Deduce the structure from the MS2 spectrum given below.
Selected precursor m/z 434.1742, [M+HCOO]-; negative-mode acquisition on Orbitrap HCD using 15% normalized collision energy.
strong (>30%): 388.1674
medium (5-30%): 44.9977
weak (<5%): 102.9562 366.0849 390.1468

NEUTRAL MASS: 389.1764
NEUTRAL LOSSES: CH2O2 (formic acid from the adduct) to 388.1674
FORMULA: C21H20FN7
RDBE: 15
GROUPS: benzene ring, pyridine, pyrazole, aryl fluoride
SMILES: CC(Nc1cc(-c2cnn(C)c2)cc(Nc2cnccn2)n1)c1ccc(F)cc1
NAME: ilginatinib
